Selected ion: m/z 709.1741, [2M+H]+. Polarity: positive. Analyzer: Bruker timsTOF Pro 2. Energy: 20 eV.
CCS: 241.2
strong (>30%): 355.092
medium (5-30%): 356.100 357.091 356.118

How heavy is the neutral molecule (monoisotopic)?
354.0820
Which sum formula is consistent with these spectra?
C14H18N4O3S2
The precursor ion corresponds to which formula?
C28H37N8O6S4+
